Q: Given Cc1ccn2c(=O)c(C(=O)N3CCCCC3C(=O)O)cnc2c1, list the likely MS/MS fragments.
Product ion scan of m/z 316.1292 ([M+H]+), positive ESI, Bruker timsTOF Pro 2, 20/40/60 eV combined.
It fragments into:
ions <- data.frame(mzs = c(187.051, 119.061, 92.050),
  intensities = c(1.00, 0.22, 0.60))
